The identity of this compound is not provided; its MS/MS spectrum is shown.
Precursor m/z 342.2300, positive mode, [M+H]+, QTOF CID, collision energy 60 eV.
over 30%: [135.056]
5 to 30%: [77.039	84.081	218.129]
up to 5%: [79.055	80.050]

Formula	C19H27N5O
Smiles	CC(C)(C)n1nc(C2CC2)cc1C(=O)N1CCCC1Cn1cccn1
